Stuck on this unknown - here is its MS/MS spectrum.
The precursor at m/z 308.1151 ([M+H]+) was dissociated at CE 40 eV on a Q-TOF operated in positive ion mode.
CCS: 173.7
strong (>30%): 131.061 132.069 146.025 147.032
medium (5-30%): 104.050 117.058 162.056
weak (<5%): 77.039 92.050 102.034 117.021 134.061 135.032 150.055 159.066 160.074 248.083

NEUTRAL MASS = 307.1069
PRECURSOR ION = C16H14N5O2+
DIAGNOSTIC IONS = 77.039 = phenyl
FORMULA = C16H13N5O2
RDBE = 13
NAME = 3-methoxy-4-[(1-phenyl-1H-1,2,3,4-tetrazol-5-yl)methoxy]benzonitrile
SMILES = COc1cc(C#N)ccc1OCc1nnnn1-c1ccccc1
